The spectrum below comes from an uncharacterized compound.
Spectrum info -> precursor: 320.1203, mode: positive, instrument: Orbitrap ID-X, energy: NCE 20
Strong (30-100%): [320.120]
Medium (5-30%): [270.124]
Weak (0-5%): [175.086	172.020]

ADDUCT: [M+H]+
NEUTRAL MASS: 319.1132
PRECURSOR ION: C16H16F2N3O2+
FRAGMENTS: 270.124 C15H16N3O2+, 175.086 C10H11N2O+, 172.020 C7H4F2NO2+
FORMULA: C16H15F2N3O2
RDBE: 10
GROUPS: amide, pyridine, pyrrolidine
SMILES: O=C(c1ccc(OC(F)F)nc1)N1CCCC1c1ccncc1
